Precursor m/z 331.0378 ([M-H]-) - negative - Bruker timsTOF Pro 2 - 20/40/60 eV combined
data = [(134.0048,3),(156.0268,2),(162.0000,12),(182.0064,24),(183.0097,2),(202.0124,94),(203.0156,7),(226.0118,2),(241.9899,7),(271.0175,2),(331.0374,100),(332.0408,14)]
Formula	C13H11F3N2O3S
Name	N-[2-hydroxy-5-(trifluoromethyl)phenyl]-2-(methoxymethyl)-1,3-thiazole-4-carboxamide
Smiles	COCc1nc(C(=O)Nc2cc(C(F)(F)F)ccc2O)cs1
